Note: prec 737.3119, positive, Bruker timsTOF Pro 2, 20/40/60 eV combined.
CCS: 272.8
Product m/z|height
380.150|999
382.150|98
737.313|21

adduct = [2M+Na]+
formula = C17H27NO5S
precursor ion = C34H54N2NaO10S2+
fragments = 380.150 C17H27NNaO5S+
